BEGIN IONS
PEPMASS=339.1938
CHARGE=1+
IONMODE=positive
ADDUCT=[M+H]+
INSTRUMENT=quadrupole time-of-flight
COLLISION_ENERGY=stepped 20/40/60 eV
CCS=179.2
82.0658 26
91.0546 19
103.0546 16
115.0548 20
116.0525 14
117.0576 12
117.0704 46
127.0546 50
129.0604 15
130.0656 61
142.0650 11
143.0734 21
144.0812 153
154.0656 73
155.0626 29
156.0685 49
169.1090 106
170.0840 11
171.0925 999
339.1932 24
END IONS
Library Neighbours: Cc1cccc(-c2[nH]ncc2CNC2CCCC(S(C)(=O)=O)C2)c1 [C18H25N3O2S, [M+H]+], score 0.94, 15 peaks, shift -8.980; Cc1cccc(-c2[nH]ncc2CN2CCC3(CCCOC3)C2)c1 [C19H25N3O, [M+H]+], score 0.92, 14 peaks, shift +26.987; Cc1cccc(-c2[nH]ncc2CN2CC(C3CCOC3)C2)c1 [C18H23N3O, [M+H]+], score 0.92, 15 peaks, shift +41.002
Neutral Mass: 338.1855
Formula: C18H22N6O
Fragments: 171.0925 C11H11N2+; 169.1090 C7H13N4O+; 154.0656 C11H8N+
Name: 1-{[5-(3-methylphenyl)-1H-pyrazol-4-yl]methyl}-3-[(1H-1,2,3-triazol-1-yl)methyl]pyrrolidin-3-ol
Smiles: n1(CC2(O)CCN(Cc3cn[nH]c3-c3cccc(C)c3)C2)ccnn1
